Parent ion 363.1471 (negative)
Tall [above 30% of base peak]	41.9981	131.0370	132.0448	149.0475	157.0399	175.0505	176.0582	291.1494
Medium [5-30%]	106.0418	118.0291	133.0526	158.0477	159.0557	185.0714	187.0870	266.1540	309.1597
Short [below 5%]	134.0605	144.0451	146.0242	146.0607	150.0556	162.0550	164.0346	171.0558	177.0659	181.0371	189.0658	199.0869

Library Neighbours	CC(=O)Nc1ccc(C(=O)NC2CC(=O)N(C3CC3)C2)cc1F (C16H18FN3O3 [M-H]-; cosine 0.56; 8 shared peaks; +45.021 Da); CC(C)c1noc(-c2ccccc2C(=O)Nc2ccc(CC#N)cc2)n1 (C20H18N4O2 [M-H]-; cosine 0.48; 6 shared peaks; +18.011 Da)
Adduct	[M+Cl]-
Formula	C19H24N2O3
Fragments	291.1494 C19H19N2O-, 176.0582 C9H8N2O2-, 175.0505 C9H7N2O2-, 157.0399 C9H5N2O-, 41.9981 CNO-
Diagnostic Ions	41.9981 = cyanate
Rdbe	9
Class	Benzenoids > Benzene and substituted derivatives > Benzoic acids and derivatives
Groups	amide; phenol; alcohol; secondary amine; benzene ring
Name	labetalol
Smiles	CC(CCc1ccccc1)NCC(O)c1ccc(O)c(C(N)=O)c1
Instrument	Orbitrap ID-X
Collision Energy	60% (normalized)
